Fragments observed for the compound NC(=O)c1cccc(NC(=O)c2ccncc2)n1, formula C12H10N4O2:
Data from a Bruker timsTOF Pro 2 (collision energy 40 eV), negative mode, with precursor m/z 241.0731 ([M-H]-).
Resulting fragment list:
Dominant (>30%) at m/z 78.0358, 170.0729, 198.0669.
Intermediate (5-30%) at m/z 91.0308, 119.0248.
CCS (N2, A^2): 153.8
